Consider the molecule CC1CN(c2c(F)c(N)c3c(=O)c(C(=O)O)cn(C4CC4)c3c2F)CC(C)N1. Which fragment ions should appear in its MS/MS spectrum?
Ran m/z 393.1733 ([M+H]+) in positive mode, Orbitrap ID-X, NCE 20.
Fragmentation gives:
|Mass|Abundance|Ion|
|---:|---:|---:|
|393.1734|100|C19H23F2N4O3+|
|349.1833|42|C18H23F2N4O+|
|292.1256|8|C15H16F2N3O+|
|237.0838|2|C12H11F2N2O+|
